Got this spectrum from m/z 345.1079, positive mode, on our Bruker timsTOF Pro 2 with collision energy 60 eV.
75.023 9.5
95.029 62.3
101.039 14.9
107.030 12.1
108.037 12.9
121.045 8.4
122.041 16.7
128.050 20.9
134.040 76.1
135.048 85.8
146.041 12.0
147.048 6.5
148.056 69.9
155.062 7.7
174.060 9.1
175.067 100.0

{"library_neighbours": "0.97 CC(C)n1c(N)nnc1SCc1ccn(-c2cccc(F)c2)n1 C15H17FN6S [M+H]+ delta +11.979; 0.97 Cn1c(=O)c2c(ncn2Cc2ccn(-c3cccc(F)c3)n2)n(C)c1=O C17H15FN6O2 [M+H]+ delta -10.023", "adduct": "[M+H]+", "candidate_formulas": "C20H21ClOS (+1.3 ppm), C12H17ClN6O4 (+1.9 ppm), C15H16ClF3N4 (-2.7 ppm), C18H17FN2O2S (+3.3 ppm), C10H13FN8O5 (+3.9 ppm); 94 CHNOPSFCl formulas within 10 ppm", "formula": "C18H17FN2O2S", "smiles": "c1c(F)cccc1-n1ccc(CS(=O)(=O)CCc2ccccc2)n1"}
